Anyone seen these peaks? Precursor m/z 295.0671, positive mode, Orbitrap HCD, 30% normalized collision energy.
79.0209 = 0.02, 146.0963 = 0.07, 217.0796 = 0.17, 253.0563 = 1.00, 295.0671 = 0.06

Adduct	[M+H]+
Neutral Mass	294.0594
Formula	C14H15ClN2OS
Fragments	253.0563 C12H14ClN2S+, 217.0796 C12H13N2S+, 146.0963 C10H12N+
Neutral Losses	C2H2O (ketene) to 253.0563
Name	N-[4-(chloromethyl)-1,3-thiazol-2-yl]-N-(3,4-dimethylphenyl)acetamide
Smiles	CC(=O)N(c1ccc(C)c(C)c1)c1nc(CCl)cs1
